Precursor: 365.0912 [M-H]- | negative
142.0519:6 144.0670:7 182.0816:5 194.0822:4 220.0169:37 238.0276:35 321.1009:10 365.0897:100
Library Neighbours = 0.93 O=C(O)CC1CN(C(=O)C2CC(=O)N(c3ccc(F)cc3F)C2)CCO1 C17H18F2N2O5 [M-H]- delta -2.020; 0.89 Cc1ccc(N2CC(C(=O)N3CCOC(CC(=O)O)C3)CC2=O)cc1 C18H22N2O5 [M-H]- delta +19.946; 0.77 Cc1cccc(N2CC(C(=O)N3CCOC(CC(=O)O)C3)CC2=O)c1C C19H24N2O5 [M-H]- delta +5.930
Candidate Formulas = C17H19ClN2O5 (+0.6 ppm), C13H12F2N8O3 (-4.3 ppm), C24H12F2N2 (+4.4 ppm); 138 CHNOPSFCl formulas within 10 ppm
Formula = C17H19ClN2O5
Precursor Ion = C17H18ClN2O5-
Smiles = O=C(C1CC(=O)N(c2ccccc2Cl)C1)N1CCOC(CC(=O)O)C1
Instrument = Bruker timsTOF Pro 2
Collision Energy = 20 eV
Ccs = 185.0
